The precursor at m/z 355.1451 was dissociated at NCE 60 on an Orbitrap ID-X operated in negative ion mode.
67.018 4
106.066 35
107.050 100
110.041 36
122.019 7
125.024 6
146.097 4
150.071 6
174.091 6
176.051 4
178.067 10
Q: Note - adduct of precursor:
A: [M-H]-
Q: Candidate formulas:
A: C17H25ClF4O (-1.8 ppm), C10H19F3N8O3 (-2.4 ppm), C20H21FN2O3 (-3.5 ppm), C10H25ClN8O2S (+3.9 ppm), C12H22F2N4O6 (+4.6 ppm); 35 CHNOPSFCl formulas within 5 ppm
Q: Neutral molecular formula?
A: C20H21FN2O3
Q: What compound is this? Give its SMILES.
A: Cc1ccc(OCC(=O)NCC2CC(=O)N(c3ccc(F)cc3)C2)cc1
